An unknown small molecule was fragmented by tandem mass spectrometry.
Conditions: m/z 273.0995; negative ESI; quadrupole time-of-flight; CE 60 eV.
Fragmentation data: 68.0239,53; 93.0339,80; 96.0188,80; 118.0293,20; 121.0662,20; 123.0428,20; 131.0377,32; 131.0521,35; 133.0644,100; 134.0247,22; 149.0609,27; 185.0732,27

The [M-H]- assignment implies a neutral mass of 273.0995 + 1.0073 = 274.1068 Da.
Candidate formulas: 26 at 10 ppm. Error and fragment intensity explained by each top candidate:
C13H14N4O3 +0.7 ppm, 100%
C10H15FN4O4 -3.5 ppm, 100%
C8H15ClN8O +3.8 ppm, 100%
Parsimony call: C13H14N4O3 (+0.7 ppm, RDBE 9) beats C10H15FN4O4, which covers the fragments equally but needs more heteroatom kinds.
Formulas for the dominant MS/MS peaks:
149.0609 C9H9O2-, loss of C4H4N4O
134.0247 C7H4NO2-, loss of C6H9N3O
133.0644 C9H9O-, loss of C4H4N4O2
131.0521 C9H7O-, loss of C4H6N4O2
121.0662 C8H9O-, loss of C5H4N4O2
118.0293 C7H4NO-, loss of C6H9N3O2
96.0188 C3H2N3O-, loss of C10H11NO2
93.0339 C6H5O-, loss of C7H8N4O2
68.0239 C2H2N3-, loss of C11H11NO3
The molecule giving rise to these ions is O=C(NCc1cccc2c1OCCCO2)c1c[nH]nn1 (C13H14N4O3).
